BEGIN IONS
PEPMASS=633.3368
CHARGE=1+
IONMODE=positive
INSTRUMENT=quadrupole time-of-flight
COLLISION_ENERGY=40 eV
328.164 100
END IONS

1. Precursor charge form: [2M+Na]+
2. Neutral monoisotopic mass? 305.1739
3. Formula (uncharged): C16H23N3O3
